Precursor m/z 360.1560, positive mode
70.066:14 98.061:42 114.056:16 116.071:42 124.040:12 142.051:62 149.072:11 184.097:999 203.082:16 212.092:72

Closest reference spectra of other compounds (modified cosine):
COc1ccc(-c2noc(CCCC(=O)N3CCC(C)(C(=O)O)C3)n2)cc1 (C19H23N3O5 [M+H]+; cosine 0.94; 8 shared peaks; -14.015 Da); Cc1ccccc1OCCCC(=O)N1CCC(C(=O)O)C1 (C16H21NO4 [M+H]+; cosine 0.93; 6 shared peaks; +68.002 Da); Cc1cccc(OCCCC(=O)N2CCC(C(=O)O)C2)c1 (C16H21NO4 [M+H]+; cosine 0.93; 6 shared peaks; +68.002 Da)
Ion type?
[M+H]+
Candidate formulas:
C18H21N3O5 (+1.7 ppm), C19H17N7O (-2.0 ppm), C10H24Cl2FN9 (-7.9 ppm); 70 CHNOPSFCl formulas within 10 ppm
Which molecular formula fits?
C18H21N3O5
Identify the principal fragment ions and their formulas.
184.097 C9H14NO3+; 142.051 C6H8NO3+; 116.071 C5H10NO2+; 98.061 C5H8NO+
Output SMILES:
COc1ccc(-c2noc(CCCC(=O)N3CCC(C(=O)O)C3)n2)cc1
Which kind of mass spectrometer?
Bruker timsTOF Pro 2
CE:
40 eV
Collision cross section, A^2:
187.9
